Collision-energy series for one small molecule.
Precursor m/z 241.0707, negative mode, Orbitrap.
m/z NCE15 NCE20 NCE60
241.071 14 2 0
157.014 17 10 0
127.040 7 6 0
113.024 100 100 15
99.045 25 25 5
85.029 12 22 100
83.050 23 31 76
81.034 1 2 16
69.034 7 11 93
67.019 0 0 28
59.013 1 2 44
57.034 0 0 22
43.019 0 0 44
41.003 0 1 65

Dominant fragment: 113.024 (C5H5O3-) at low energy, 85.029 (C4H5O2-) at high energy.
Question: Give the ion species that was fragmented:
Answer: [M-H]-
Question: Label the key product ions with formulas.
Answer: 157.014 C6H5O5-, 113.024 C5H5O3-, 99.045 C5H7O2-, 85.029 C4H5O2-, 83.050 C5H7O-, 81.034 C5H5O-, 69.034 C4H5O-, 67.019 C4H3O-
Question: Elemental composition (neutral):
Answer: C11H14O6
Question: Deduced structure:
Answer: CC=CC1OC2=C(C(=O)OC2(C)O)C(O)C1O
Question: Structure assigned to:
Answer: Massarilactone D
